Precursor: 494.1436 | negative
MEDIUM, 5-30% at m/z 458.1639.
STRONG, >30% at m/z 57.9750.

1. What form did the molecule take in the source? [M+Cl]-
2. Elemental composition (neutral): C22H26FN5O3S
3. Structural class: Anilides
4. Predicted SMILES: CC1CCN(C(=O)C2CCCN(C(=O)c3nnc(C(=O)Nc4ccc(F)cc4)s3)C2)CC1
5. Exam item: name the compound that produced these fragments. N-(4-fluorophenyl)-5-[3-(4-methylpiperidine-1-carbonyl)piperidine-1-carbonyl]-1,3,4-thiadiazole-2-carboxamide
6. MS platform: Orbitrap ID-X
7. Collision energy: 20% (normalized)
